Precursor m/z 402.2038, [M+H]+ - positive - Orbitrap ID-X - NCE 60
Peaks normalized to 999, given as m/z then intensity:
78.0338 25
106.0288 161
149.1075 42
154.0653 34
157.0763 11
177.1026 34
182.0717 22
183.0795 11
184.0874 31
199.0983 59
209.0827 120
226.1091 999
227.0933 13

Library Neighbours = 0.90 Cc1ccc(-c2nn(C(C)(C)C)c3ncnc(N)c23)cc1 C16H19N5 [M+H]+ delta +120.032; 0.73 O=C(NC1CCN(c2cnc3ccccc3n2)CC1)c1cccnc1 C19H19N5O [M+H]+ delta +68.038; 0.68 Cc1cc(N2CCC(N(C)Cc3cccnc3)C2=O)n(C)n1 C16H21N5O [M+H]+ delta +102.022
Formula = C22H23N7O
Precursor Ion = C22H24N7O+
Smiles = Cc1ccc(-c2nn(C(C)(C)CNC(=O)c3ccncc3)c3ncnc(N)c23)cc1
